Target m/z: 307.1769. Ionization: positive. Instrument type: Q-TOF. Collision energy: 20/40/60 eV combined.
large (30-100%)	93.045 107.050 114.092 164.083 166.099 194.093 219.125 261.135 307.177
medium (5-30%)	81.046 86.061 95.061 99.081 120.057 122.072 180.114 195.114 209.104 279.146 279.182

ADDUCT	[M+H]+
PRECURSOR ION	C15H23N4O3+
NEUTRAL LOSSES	C2H6O (ethanol) to 261.135
FORMULA	C15H22N4O3
RDBE	7
SMILES	CCOC1(C)CC1NC(=O)c1ccnc(N2CCOCC2)n1
